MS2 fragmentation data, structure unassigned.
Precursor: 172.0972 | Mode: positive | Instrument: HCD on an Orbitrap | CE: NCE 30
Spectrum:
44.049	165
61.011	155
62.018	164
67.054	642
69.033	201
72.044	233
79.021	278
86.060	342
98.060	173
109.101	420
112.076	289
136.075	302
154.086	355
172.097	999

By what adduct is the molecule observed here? [M+H-H2O]+
Mass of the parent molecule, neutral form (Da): 189.1001
Which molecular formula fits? C8H15NO4
Which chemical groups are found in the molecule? alcohol; tertiary amine; piperidine; pyrrolidine
2D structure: OC1CN2CCC(O)C2C(O)C1O
So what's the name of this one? castanospermine
Most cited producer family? Fabaceae
